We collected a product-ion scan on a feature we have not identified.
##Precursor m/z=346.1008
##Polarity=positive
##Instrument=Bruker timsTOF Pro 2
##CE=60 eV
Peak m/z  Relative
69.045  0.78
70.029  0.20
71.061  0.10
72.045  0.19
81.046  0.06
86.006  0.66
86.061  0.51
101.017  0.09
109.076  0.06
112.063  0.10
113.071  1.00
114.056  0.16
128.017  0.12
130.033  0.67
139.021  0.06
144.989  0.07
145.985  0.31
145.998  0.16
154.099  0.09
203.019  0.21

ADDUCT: [M+H]+
PRECURSOR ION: C12H20N5O3S2+
FORMULA: C12H19N5O3S2
GROUPS: amide; aniline nitrogen; urea; thioether; morpholine
SMILES: CCNC(=O)NC(=O)C(C)Sc1nnc(N2CCOCC2)s1
